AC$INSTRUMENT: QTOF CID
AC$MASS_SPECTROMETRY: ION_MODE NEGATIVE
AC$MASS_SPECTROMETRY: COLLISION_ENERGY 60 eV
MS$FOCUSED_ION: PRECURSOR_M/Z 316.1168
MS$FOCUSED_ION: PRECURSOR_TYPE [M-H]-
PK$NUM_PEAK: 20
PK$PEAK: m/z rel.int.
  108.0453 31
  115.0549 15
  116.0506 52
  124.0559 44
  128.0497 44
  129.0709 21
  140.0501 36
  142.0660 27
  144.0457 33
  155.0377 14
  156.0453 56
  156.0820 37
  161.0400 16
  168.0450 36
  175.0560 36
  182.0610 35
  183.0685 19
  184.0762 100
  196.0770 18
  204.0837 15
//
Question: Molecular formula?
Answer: C15H18F3NO3
Question: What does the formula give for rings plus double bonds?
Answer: 6
Question: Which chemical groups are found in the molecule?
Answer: carboxylic acid, tertiary amine, piperidine, furan, trifluoromethyl
Question: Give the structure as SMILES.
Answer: C12(CCC1)CN(Cc1ccc(C(=O)O)o1)CCC2C(F)(F)F
Question: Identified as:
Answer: 5-{[9-(trifluoromethyl)-6-azaspiro[3.5]nonan-6-yl]methyl}furan-2-carboxylic acid
